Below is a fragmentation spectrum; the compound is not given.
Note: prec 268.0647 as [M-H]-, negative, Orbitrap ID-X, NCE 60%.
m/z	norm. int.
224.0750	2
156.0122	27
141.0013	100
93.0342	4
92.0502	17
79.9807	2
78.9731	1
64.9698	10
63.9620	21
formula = C12H15NO4S
smiles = O=C(O)C1CCCN(S(=O)(=O)c2ccccc2)C1
